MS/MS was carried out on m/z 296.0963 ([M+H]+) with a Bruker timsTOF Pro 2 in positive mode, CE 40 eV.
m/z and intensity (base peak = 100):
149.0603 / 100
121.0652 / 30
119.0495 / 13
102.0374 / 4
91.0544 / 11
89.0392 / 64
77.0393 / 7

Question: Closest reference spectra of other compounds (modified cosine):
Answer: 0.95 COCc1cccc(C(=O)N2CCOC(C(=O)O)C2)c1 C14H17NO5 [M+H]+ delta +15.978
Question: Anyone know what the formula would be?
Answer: C14H17NO4S
Question: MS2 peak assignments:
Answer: 149.0603 C9H9O2+, 121.0652 C8H9O+, 119.0495 C8H7O+, 102.0374 C4H8NS+, 91.0544 C7H7+, 89.0392 C7H5+, 77.0393 C6H5+
Question: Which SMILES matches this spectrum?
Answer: c1c(COC)cccc1C(=O)NC1(C(=O)O)CCSC1
